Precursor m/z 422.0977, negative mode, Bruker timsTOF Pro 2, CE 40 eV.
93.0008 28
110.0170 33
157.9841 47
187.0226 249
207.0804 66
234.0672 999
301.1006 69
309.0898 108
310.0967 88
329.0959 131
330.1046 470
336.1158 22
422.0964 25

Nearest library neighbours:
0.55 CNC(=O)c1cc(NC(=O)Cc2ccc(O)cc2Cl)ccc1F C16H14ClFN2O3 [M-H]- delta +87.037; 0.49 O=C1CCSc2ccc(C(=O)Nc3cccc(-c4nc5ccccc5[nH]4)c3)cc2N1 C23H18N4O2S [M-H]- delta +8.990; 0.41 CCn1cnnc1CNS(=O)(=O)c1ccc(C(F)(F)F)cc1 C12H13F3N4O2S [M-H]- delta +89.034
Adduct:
[M-H]-
Give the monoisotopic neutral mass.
423.1053
Molecular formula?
C22H18FN3O3S
Which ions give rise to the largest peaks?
330.1046 C20H13FN3O-; 310.0967 C20H12N3O-; 234.0672 C14H8N3O-
RDBE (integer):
15
Any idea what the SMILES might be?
CCS(=O)(=O)c1ccc(F)c(C(=O)Nc2ccc(-c3nc4ccccc4[nH]3)cc2)c1
